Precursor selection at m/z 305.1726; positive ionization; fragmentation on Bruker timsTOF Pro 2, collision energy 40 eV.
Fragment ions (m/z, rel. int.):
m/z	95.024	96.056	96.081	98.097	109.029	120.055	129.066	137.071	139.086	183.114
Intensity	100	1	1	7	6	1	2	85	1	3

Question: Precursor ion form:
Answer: [M+H]+
Question: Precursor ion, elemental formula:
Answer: C14H21N6O2+
Question: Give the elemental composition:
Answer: C14H20N6O2
Question: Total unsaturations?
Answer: 8
Question: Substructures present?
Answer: amide; methoxy; pyrrolidine; imidazole
Question: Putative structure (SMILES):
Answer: COC1CC(c2ncn[nH]2)N(C(=O)c2cn(C(C)C)cn2)C1
Question: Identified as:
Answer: 5-[(2S,4R)-4-methoxy-1-[1-(propan-2-yl)-1H-imidazole-4-carbonyl]pyrrolidin-2-yl]-1H-1,2,4-triazole
